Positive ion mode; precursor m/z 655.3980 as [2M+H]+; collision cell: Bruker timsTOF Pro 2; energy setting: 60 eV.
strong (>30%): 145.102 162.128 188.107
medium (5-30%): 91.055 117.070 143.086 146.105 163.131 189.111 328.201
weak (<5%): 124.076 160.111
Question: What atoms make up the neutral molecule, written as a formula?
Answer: C19H25N3O2
Question: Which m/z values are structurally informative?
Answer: 91.055 = benzyl/tropylium
Question: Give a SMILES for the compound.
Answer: C1(Cc2ccccc2)CCN(C(=O)NCCc2c(C)noc2C)C1
Question: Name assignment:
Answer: 3-benzyl-N-[2-(3,5-dimethyl-1,2-oxazol-4-yl)ethyl]pyrrolidine-1-carboxamide
